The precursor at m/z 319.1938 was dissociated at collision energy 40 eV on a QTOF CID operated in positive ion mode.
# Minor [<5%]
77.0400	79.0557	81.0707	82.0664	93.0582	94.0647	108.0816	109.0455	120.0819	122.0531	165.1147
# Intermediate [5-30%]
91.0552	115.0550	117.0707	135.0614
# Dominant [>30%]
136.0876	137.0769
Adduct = [M+H]+
Formula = C17H23FN4O
Smiles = OC1(Cc2cn(C(C)c3ccc(F)cc3C)nn2)CCNCC1
